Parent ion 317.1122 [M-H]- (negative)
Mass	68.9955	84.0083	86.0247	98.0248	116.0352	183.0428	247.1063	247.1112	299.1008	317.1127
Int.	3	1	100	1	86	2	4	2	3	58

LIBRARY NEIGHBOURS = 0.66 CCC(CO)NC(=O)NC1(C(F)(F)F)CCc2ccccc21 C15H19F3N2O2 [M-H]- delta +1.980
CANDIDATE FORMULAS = C14H17F3N2O3 (+1.1 ppm), C20H18N2S (+1.3 ppm), C11H22Cl2F2N4 (+1.6 ppm), C11H19ClN6O3 (-3.9 ppm), C14H20ClF5 (+6.6 ppm); 56 CHNOPSFCl formulas within 10 ppm
FORMULA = C14H17F3N2O3
FRAGMENTS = 247.1063 C11H14F3N2O-, 116.0352 C4H6NO3-, 86.0247 C3H4NO2-
SMILES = O=C(NC(CO)CO)NC1(C(F)(F)F)CCc2ccccc21
INSTRUMENT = Bruker timsTOF Pro 2
COLLISION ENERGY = 20/40/60 eV combined
CCS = 177.2
